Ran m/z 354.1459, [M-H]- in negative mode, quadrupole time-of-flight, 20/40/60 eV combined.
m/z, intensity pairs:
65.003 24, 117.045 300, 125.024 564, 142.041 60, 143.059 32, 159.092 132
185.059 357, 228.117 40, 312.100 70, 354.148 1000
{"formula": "C19H21N3O4", "groups": "ester, amide, methoxy, benzene ring, furan, imidazole", "smiles": "COC(=O)c1coc(C(=O)NC(C)c2nc3ccccc3n2C(C)C)c1", "name": "methyl 5-({1-[1-(propan-2-yl)-1H-1,3-benzodiazol-2-yl]ethyl}carbamoyl)furan-3-carboxylate"}
